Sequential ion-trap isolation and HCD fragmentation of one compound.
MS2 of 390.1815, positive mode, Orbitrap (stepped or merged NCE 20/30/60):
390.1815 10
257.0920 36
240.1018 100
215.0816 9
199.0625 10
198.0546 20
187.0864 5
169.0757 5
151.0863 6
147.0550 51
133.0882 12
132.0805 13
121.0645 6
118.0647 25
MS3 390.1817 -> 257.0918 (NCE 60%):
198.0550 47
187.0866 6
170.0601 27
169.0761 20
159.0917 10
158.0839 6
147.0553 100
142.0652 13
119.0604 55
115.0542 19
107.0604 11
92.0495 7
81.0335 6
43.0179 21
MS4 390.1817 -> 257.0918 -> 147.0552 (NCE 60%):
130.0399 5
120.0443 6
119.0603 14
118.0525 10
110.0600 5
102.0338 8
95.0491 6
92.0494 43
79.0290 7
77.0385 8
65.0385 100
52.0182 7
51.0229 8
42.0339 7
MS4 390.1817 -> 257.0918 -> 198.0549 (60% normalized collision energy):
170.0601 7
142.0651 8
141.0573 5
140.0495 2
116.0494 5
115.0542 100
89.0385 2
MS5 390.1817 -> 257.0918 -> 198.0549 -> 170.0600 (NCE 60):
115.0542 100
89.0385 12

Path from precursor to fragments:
C23H24N3O3+ -(C9H11N)-> C14H13N2O3+ -(C6H6O2)-> C8H7N2O+
C23H24N3O3+ -(C9H11N)-> C14H13N2O3+ -(C2H5NO)-> C12H8NO2+ -(CO)-> C11H8NO+
{"adduct": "[M+H]+", "formula": "C23H23N3O3", "smiles": "CC(=O)Nc1ccc(NC(=O)c2ccoc2CN2c3ccccc3CC2C)cc1"}
